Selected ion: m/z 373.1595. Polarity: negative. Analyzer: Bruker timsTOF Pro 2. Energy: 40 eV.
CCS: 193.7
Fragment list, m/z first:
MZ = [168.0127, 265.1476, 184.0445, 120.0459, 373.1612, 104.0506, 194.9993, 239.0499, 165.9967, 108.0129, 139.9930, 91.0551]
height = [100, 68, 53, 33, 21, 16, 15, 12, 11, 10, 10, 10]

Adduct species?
[M-H]-
Exact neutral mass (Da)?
374.1664
Precursor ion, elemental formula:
C20H25N2O3S-
Write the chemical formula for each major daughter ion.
265.1476 C18H19NO-, 239.0499 C10H11N2O3S-, 194.9993 C8H5NO3S-, 184.0445 C8H10NO2S-, 168.0127 C7H6NO2S-, 165.9967 C7H4NO2S-, 120.0459 C7H6NO-, 104.0506 C7H6N-
Formula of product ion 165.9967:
C7H4NO2S-
What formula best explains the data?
C20H26N2O3S
Key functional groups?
amide; sulfonamide; benzene ring
Deduced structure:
CC(C)Cc1ccccc1C(=O)NCc1ccc(S(=O)(=O)N(C)C)cc1
Give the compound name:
N-{[4-(dimethylsulfamoyl)phenyl]methyl}-2-(2-methylpropyl)benzamide
